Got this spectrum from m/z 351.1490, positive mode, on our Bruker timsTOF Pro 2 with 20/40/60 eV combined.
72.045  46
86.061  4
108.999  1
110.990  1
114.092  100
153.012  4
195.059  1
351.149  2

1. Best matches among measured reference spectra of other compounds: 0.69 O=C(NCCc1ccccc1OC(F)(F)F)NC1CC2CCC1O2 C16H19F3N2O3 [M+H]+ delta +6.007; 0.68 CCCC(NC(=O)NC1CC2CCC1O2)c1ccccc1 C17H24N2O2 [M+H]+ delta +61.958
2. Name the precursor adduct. [M+H]+
3. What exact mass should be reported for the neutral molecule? 350.1413
4. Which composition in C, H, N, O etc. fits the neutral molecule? C16H22N4O3S
5. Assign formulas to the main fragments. 114.092 C6H12NO+, 86.061 C4H8NO+, 72.045 C3H6NO+
6. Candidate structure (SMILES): CCN(C(=O)N1CCOCC1c1nnc(-c2cccs2)o1)C(C)C
